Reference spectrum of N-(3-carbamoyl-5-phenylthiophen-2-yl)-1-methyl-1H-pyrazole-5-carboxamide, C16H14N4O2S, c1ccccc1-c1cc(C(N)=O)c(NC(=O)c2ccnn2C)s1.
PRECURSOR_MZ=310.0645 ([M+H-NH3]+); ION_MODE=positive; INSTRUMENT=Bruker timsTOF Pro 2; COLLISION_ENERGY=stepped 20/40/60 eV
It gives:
big peaks, 30-100% at m/z 109.0402 [C5H5N2O+] / 310.0648 [C16H12N3O2S+] / 228.0119 [C12H6NO2S+].
mid-size peaks, 5-30% at m/z 172.0214 [C10H6NS+] / 145.0112.
small peaks, 0-5% at m/z 156.0453 / 157.0856 / 200.0172 [C11H6NOS+].
Collision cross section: 183.3
